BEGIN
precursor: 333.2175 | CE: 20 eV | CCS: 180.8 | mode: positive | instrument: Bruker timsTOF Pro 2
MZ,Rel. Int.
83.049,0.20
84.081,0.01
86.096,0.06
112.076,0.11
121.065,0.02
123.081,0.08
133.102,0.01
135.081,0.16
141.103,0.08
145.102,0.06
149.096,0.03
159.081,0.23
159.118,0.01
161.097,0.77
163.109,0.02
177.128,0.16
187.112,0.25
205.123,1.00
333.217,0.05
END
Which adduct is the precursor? [M+H]+. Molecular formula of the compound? C19H28N2O3. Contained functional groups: urea, benzene ring. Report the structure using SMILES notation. Cc1ccc(CNC(=O)N(C)C2CCC2)c(OCC2CCCO2)c1.
